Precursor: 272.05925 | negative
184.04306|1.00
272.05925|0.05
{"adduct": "[M-H]-", "formula": "C11H15NO5S", "smiles": "Cc1ccc(S(=O)(=O)NCC(O)C(=O)O)c(C)c1", "instrument": "Orbitrap ID-X", "collision_energy": "NCE 30"}
